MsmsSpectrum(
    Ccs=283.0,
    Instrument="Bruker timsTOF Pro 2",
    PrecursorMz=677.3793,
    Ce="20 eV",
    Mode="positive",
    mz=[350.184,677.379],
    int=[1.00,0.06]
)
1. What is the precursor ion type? [2M+Na]+
2. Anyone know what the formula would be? C19H25N3O2
